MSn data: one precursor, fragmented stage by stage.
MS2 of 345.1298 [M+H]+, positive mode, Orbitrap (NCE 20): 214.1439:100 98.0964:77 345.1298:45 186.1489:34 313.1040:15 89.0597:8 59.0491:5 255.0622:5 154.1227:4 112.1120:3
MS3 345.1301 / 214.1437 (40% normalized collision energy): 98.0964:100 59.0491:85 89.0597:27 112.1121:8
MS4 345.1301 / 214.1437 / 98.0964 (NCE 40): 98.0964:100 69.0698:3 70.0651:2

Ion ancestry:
C15H25N2O3S2+, minus C4H5NS2 gives C11H20NO3+, minus C5H8O3 gives C6H12N+
Formula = C15H24N2O3S2
Smiles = COCC(OC)C(=O)N1CCC(CSc2nc(C)cs2)CC1
